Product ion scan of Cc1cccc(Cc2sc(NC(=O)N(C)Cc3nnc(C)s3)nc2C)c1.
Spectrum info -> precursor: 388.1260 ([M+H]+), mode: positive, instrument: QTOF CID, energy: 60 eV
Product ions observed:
strong (>30%): 101.0172 [C3H5N2S+] 105.0704 [C8H9+] 245.0748 [C13H13N2OS+]
medium (5-30%): 79.0542 [C6H7+] 85.9697 128.0626 149.0422
Ion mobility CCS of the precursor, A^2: 196.7
